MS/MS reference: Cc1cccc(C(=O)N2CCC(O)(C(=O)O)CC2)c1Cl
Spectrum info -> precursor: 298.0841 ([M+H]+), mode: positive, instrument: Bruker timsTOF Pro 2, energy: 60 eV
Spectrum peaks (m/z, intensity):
strong (>30%): 125.0158 [C7H6Cl+]
medium (5-30%): 89.0392 [C7H5+] 90.0466 [C7H6+] 99.0001 153.0109 [C8H6ClO+]
Ion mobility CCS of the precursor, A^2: 163.3
